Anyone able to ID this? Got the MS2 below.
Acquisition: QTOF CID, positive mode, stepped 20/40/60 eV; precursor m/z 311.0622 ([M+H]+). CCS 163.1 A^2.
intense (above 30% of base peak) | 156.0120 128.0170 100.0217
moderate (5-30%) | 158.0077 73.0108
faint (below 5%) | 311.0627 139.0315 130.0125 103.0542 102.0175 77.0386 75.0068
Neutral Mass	310.0543
Precursor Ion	C14H16ClN2O2S+
Formula	C14H15ClN2O2S
Groups	amide, benzene ring, thiazole, aryl chloride
Name	N-[2-(3-chlorophenyl)ethyl]-2-(4-methyl-2-oxo-2,3-dihydro-1,3-thiazol-3-yl)acetamide
Smiles	Cc1csc(=O)n1CC(=O)NCCc1cccc(Cl)c1
